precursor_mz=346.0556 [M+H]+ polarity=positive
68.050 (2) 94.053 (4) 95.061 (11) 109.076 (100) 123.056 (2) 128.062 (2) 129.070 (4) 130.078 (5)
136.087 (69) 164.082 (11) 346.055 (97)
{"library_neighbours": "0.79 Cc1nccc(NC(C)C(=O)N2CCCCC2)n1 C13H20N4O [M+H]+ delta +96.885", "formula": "C16H16BrN3O", "fragments": "164.082 C8H10N3O+, 136.087 C7H10N3+, 130.078 C10H10+, 129.070 C10H9+, 95.061 C5H7N2+", "smiles": "c1cnc(C)nc1C(=O)NC1CC(c2ccc(Br)cc2)C1", "instrument": "Bruker timsTOF Pro 2", "collision_energy": "20/40/60 eV combined", "ccs": "191.1"}
